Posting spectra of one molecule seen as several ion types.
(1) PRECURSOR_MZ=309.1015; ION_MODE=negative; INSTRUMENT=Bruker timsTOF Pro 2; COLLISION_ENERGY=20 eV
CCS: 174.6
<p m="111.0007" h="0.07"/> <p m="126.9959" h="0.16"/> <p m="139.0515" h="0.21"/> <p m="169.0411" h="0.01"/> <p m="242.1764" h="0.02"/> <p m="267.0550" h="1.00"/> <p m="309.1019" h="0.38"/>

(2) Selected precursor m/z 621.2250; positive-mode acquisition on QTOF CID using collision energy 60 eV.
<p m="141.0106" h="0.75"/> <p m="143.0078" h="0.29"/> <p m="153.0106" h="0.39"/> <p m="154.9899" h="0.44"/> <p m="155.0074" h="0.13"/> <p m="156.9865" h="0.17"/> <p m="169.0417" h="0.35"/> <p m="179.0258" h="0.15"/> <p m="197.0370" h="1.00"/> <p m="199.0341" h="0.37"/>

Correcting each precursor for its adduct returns 310.1088 from 309.1015 as [M-H]-; 310.1089 from 621.2250 as [2M+H]+.
Formula: C15H19ClN2O3
Fragments: from the [M-H]- precursor, 267.0550 C12H12ClN2O3-; 139.0515 C6H7N2O2-; 126.9959 C6H4ClO-; 111.0007 C6H4Cl-
Smiles: N(CC1CCC(=O)N1)C(=O)c1cc(Cl)ccc1OCCC
